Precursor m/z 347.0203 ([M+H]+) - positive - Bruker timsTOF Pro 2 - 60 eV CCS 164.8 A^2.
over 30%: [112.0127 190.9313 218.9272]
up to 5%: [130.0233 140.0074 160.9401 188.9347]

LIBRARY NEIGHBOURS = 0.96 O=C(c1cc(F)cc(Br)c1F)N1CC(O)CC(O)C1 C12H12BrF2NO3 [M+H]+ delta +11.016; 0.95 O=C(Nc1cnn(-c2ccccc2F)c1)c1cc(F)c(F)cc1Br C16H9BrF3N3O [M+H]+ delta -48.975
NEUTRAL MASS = 346.0128
FORMULA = C13H13BrF2N2O2
FRAGMENTS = 218.9272 C7H2BrF2O+, 190.9313 C6H2BrF2+, 112.0127 C6H2F2+
SMILES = CC1CN(C(=O)c2cc(Br)c(F)cc2F)CC1C(N)=O
NAME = (3S,4S)-1-(5-bromo-2,4-difluorobenzoyl)-4-methylpyrrolidine-3-carboxamide
